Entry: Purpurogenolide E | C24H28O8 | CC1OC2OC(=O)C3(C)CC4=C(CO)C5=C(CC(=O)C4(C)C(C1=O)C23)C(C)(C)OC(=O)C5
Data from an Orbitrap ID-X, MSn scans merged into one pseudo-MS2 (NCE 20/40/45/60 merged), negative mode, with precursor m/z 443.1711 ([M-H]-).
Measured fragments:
443.1687 999 C24H27O8-
151.0400 281 C8H7O3-
163.0765 209 C10H11O2-
67.0188 177 C4H3O-
207.0657 157 C11H11O4-
319.1685 101 C22H23O2-
399.1788 100 C23H27O6-
112.0166 75 C5H4O3-
138.0323 73 C7H6O3-
337.1790 61 C22H25O3-
83.0138 50 C4H3O2-
55.0188 49 C3H3O-
